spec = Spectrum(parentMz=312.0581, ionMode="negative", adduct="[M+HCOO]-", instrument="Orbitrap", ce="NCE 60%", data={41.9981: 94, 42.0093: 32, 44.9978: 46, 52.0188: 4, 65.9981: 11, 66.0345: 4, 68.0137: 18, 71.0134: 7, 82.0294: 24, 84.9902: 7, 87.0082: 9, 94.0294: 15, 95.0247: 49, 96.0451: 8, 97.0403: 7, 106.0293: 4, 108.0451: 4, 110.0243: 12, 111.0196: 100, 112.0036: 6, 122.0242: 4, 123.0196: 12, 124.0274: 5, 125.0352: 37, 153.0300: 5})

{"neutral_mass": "267.0604", "precursor_ion": "C10H10N5O7-", "fragments": "111.0196 C4H3N2O2-, 95.0247 C4H3N2O-, 41.9981 CNO-", "diagnostic_ions": "41.9981 = cyanate", "formula": "C9H9N5O5", "rdbe": "8", "groups": "alcohol; pyrimidine", "smiles": "[N-]=[N+]=NC1(CO)OC2C(Oc3nc(=O)ccn32)C1O"}
